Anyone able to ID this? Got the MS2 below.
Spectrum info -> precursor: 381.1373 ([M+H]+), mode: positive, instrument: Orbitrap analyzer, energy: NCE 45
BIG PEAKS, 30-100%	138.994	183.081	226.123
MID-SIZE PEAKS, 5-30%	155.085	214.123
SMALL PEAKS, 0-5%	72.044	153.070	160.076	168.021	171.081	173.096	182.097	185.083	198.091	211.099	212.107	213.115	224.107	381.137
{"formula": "C22H21ClN2O2", "smiles": "O=C(c1ccc(Cl)cc1)N1CCC(=Cc2ccc(C3=NCCO3)cc2)CC1"}
